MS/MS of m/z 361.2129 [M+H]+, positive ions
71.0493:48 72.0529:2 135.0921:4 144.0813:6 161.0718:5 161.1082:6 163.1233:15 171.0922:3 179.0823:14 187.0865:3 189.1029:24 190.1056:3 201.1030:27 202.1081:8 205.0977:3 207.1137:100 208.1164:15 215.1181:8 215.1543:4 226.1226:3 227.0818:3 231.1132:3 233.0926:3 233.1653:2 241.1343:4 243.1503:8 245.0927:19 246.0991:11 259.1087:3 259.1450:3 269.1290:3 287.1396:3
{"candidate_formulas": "C11H30FN6O4P (+1.7 ppm), C20H28N2O4 (+2.0 ppm), C18H30F2N2OS (+2.6 ppm), C20H29ClN4 (-6.8 ppm); 41 CHNOPSFCl formulas within 10 ppm", "formula": "C20H28N2O4", "fragments": "207.1137 C11H15N2O2+; 201.1030 C12H13N2O+; 71.0493 C4H7O+", "rdbe": "8", "smiles": "c1cc(NC(=O)OC(C)(C)C)c2c(c1C)N(C(=O)C1CCCO1)CCC2", "instrument": "Bruker timsTOF Pro 2", "collision_energy": "40 eV", "ccs": "188.7"}
